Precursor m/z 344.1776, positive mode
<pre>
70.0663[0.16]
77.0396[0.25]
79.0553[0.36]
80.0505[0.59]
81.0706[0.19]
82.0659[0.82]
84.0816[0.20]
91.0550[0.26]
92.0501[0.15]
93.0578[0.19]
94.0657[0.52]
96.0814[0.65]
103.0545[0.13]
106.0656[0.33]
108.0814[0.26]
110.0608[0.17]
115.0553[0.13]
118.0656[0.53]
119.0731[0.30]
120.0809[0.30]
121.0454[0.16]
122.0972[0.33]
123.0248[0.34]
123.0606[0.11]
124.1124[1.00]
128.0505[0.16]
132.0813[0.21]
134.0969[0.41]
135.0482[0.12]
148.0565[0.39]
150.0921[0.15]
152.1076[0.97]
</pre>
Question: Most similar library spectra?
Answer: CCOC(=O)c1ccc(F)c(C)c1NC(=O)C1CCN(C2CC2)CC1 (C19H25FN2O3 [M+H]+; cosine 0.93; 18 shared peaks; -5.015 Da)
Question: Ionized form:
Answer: [M+H]+
Question: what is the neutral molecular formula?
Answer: C19H22FN3O2
Question: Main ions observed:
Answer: 134.0969 C9H12N+; 124.1124 C8H14N+; 118.0656 C8H8N+; 96.0814 C6H10N+; 82.0659 C5H8N+
Question: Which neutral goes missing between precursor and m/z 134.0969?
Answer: C10H11FN2O2
Question: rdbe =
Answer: 10
Question: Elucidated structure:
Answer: Cc1c(NC(=O)C2CCN(C3CC3)CC2)noc1-c1ccccc1F
Question: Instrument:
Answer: Bruker timsTOF Pro 2
Question: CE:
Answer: 60 eV
Question: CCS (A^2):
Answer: 185.7
